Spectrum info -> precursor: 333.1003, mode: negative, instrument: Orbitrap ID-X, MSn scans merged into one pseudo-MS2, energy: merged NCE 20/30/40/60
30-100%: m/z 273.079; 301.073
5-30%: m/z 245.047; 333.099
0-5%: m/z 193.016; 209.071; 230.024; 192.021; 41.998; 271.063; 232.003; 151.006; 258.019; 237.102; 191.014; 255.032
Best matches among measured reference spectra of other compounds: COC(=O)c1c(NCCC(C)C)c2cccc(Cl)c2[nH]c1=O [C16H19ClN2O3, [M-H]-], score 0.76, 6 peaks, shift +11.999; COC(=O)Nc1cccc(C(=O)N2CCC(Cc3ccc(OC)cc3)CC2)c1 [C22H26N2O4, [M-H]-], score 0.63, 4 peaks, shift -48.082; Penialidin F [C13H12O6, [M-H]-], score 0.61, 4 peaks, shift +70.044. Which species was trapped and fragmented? [M-H]-. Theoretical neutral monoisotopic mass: 334.1084. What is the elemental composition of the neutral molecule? C17H19ClN2O3. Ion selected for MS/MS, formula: C17H18ClN2O3-. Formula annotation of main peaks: 301.073 C16H14ClN2O2-; 273.079 C15H14ClN2O-; 245.047 C13H10ClN2O-. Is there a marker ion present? 41.998 = cyanate. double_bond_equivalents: 9. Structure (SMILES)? Clc1cccc2c(NC3CCCCC3)c(C(=O)OC)c(=O)[nH]c12. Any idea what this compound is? METHYL 8-CHLORO-4-(CYCLOHEXYLAMINO)-2-OXO-1,2-DIHYDROQUINOLINE-3-CARBOXYLATE.
